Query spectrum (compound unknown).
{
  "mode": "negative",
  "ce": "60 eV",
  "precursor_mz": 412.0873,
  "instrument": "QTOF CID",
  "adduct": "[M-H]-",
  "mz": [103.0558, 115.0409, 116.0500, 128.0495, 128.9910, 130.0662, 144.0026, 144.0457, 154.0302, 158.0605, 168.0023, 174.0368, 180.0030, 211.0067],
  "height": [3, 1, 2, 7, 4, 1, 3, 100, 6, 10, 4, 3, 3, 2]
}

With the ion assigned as [M-H]-, the free molecule has mass 412.0873 + 1.0073 = 413.0946.
Elemental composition C21H17ClFN3O3 (+0.8 ppm, RDBE 14), picked from 218 formulas within 10 ppm.
Assigned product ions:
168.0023 C8H4ClFN-, loss of C13H12N2O3
158.0605 C10H8NO-, loss of C11H8ClFN2O2
154.0302 C10H4NO-, loss of C11H12ClFN2O2
144.0457 C9H6NO-, loss of C12H10ClFN2O2
144.0026 C6H4ClFN-, loss of C15H12N2O3
128.9910 C6H3ClF-, loss of C15H13N3O3
128.0495 C9H6N-, loss of C12H10ClFN2O3
The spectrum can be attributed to N-[1-(4-chloro-3-fluorophenyl)-5-oxopyrrolidin-3-yl]-2-(1-oxo-1,2-dihydroisoquinolin-2-yl)acetamide, C21H17ClFN3O3, c1cc(N2CC(NC(=O)Cn3ccc4ccccc4c3=O)CC2=O)cc(F)c1Cl.
